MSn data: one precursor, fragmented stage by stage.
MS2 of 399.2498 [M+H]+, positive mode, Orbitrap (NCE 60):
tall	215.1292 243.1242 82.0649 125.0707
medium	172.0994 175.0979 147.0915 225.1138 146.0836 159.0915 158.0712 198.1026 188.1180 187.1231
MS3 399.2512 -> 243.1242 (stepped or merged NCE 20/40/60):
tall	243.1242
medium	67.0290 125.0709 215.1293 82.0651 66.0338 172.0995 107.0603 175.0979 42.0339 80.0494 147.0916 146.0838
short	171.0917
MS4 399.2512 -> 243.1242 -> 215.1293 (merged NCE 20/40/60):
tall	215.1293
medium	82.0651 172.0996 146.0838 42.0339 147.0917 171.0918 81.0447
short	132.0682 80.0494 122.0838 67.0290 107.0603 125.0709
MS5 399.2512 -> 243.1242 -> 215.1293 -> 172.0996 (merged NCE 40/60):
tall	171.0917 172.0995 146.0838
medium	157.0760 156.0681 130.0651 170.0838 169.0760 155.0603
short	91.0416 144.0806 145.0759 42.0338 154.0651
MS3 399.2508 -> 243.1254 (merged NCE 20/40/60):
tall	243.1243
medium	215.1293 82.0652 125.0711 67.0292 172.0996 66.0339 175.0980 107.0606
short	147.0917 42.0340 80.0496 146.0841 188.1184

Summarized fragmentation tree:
C21H31N6O2+ -(C8H16N2O)-> C13H15N4O+ -(CO)-> C12H15N4+ -(CH3N2)-> C11H12N2+
FORMULA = C21H30N6O2
SMILES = CC(=O)N1CCC(CN(C)C(=O)c2cn(-c3nc(C)cc(C)n3)nc2C(C)C)C1
